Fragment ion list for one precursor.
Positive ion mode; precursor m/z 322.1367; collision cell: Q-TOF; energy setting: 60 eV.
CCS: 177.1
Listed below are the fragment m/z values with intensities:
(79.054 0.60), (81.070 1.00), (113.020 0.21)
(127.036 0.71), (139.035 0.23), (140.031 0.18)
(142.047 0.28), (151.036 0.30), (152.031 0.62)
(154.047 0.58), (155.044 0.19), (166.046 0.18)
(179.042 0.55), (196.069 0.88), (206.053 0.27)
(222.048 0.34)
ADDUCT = [M+H]+
NEUTRAL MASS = 321.1289
FRAGMENTS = 222.048 C10H6F2N3O+, 206.053 C10H6F2N3+, 196.069 C9H8F2N3+, 179.042 C9H5F2N2+, 113.020 C6H3F2+, 81.070 C6H9+, 79.054 C6H7+
FORMULA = C16H17F2N3O2
RDBE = 9
GROUPS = amide, benzene ring, pyrazole, aryl fluoride
SMILES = CC1(C)CCC(C(=O)Nc2cc(-c3cccc(F)c3F)n[nH]2)O1
